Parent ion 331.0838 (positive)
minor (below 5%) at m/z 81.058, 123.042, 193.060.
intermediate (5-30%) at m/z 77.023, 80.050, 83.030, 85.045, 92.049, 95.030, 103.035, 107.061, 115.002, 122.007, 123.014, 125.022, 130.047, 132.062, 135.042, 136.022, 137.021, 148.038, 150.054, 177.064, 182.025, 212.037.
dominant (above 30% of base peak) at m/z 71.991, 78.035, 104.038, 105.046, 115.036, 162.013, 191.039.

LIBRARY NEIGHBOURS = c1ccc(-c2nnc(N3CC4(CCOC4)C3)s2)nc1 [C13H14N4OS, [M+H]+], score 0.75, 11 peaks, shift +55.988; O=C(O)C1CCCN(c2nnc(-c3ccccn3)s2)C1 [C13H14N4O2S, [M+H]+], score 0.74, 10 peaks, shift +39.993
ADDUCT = [M+H]+
NEUTRAL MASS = 330.0762
FORMULA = C13H13F3N4OS
FRAGMENTS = 150.054 C6H7F3N+; 148.038 C6H5F3N+; 137.021 C5H4F3O+; 115.036 C3H6F3O+; 103.035 C5H5F2+
NAME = 1-[5-(pyridin-2-yl)-1,3,4-thiadiazol-2-yl]-4-(trifluoromethyl)piperidin-4-ol
SMILES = C1CC(O)(C(F)(F)F)CCN1c1nnc(-c2ccccn2)s1
INSTRUMENT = Bruker timsTOF Pro 2
COLLISION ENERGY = 60 eV
CCS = 167.6
